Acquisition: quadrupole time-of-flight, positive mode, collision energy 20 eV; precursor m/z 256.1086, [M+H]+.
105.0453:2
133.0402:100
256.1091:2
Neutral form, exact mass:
255.1008
Which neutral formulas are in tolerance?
C6H15ClFN7O (+1.0 ppm), C14H13N3O2 (+2.1 ppm), C9H14ClN7 (+5.5 ppm), C9H13F4N3O (+7.2 ppm), C10H19ClFNO3 (-9.5 ppm); 16 CHNOPSFCl formulas within 10 ppm
Identify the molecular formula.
C14H13N3O2
Main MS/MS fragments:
133.0402 C7H5N2O+
2D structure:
Cc1cccc(O)c1NC(=O)c1cc(C#N)cn1C
